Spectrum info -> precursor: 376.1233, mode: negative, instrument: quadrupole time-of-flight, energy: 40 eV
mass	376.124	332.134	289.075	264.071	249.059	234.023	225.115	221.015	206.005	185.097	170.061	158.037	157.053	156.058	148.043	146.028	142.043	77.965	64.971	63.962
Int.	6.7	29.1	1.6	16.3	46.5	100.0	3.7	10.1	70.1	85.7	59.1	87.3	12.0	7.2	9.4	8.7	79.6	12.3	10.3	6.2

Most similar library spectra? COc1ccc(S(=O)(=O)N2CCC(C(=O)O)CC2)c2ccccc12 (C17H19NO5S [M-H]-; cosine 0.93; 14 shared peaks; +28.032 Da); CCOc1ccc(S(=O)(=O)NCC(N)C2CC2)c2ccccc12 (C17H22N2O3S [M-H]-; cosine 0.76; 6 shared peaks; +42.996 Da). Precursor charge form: [M-H]-. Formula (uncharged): C19H23NO5S. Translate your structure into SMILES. CCCOc1ccc(S(=O)(=O)N2CCC(C(=O)O)CC2)c2ccccc12.
